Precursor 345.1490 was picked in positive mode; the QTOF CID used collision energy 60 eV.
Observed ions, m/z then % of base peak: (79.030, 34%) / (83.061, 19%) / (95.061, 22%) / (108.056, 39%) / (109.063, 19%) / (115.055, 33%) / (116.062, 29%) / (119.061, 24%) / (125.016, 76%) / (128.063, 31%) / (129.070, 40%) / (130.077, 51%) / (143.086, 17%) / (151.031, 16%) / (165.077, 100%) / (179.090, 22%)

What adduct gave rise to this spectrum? [M+H]+
Elemental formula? C18H21ClN4O
Structure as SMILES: CNC(=O)c1ccc(N2CCC(C)(c3cccc(Cl)c3)CC2)nn1
Compound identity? 6-[4-(3-chlorophenyl)-4-methylpiperidin-1-yl]-N-methylpyridazine-3-carboxamide
